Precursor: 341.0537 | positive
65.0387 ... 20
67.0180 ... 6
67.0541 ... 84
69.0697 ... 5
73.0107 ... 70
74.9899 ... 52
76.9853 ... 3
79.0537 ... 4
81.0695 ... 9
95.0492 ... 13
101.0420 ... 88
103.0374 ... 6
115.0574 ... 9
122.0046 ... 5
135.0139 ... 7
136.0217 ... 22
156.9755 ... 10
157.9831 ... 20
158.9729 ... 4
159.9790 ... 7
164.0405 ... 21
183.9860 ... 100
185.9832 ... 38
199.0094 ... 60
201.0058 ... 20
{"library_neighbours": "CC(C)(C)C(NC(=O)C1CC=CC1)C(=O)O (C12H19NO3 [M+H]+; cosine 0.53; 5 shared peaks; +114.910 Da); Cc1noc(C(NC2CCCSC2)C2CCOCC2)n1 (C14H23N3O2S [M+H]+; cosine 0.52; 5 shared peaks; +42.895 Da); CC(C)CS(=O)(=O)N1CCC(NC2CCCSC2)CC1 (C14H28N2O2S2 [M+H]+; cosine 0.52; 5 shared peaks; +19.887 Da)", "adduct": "[M+H]+", "formula": "C15H17ClN2OS2", "fragments": "183.9860 C10H2NOS+; 101.0420 C5H9S+; 67.0541 C5H7+", "smiles": "CSCC1(CC(=O)N(C)c2nc3cc(Cl)ccc3s2)CC1", "name": "N-(5-chloro-1,3-benzothiazol-2-yl)-N-methyl-2-{1-[(methylsulfanyl)methyl]cyclopropyl}acetamide", "instrument": "Bruker timsTOF Pro 2", "collision_energy": "60 eV", "ccs": "175.1"}
